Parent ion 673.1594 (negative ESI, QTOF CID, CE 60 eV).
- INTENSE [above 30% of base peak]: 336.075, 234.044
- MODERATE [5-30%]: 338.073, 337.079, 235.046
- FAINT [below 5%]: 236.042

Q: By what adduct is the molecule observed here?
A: [2M-H]-
Q: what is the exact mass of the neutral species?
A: 337.0829
Q: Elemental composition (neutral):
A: C15H16ClN3O4
Q: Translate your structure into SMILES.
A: Cc1nn(-c2ccc(Cl)cc2)cc1C(=O)NCCC(O)C(=O)O
